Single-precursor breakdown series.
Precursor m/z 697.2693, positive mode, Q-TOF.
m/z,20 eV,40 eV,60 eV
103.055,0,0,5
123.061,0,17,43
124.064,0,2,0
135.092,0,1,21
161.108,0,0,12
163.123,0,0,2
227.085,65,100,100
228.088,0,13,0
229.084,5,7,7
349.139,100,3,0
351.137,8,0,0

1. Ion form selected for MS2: [2M+H]+
2. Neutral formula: C18H21FN2O2S
3. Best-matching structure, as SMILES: Cc1ccc(NC(C)c2ccccc2F)cc1N1CCCS1(=O)=O
4. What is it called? 2-(5-{[1-(2-fluorophenyl)ethyl]amino}-2-methylphenyl)-1lambda6,2-thiazolidine-1,1-dione
